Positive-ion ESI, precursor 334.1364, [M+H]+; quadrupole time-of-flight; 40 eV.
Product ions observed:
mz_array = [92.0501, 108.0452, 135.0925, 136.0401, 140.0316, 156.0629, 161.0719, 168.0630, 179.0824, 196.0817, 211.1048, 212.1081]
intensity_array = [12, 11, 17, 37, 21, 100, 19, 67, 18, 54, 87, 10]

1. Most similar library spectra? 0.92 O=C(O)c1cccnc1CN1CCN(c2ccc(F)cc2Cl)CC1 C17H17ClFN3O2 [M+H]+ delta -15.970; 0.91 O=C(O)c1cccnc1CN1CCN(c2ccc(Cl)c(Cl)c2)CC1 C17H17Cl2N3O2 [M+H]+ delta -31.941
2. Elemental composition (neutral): C17H17F2N3O2
3. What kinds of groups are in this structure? carboxylic acid, tertiary amine, aniline nitrogen, benzene ring, pyridine, piperazine, aryl fluoride
4. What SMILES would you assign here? O=C(O)c1cccnc1CN1CCN(c2cc(F)ccc2F)CC1
